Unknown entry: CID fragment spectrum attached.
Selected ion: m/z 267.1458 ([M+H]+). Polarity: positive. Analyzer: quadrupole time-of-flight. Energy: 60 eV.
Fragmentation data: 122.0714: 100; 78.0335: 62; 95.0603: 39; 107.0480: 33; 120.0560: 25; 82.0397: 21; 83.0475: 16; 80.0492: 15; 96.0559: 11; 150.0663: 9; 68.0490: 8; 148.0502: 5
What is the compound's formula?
C12H18N4O3
2D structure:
COC(=O)C1CCc2nnc(C(=O)NC(C)C)n2C1
Library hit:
methyl 3-[(propan-2-yl)carbamoyl]-5H,6H,7H,8H-[1,2,4]triazolo[4,3-a]pyridine-6-carboxylate
